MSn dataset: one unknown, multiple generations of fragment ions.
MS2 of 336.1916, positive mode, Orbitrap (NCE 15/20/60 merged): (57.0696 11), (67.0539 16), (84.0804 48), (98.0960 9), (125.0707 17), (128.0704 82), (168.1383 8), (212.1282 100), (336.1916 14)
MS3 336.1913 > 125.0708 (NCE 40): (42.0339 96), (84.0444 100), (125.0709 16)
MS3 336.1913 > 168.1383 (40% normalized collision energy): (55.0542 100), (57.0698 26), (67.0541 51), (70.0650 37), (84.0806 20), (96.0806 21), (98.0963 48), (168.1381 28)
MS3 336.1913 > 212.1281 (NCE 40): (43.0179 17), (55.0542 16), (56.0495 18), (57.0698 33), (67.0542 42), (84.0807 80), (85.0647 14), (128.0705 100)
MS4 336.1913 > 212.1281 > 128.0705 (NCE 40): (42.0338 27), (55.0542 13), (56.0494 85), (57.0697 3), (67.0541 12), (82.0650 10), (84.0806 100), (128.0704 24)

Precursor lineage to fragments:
C17H26N3O4+ -(C11H17NO3)-> C6H9N2O+
C17H26N3O4+ -(C7H8N2O3)-> C10H18NO+
C17H26N3O4+ -(C6H8N2O)-> C11H18NO3+ -(C5H8O)-> C6H10NO2+
1. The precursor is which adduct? [M+H]+
2. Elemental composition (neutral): C17H25N3O4
3. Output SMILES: Cc1cc(OC2CCCN(C(=O)OC3CCOCC3)C2)nc(C)n1
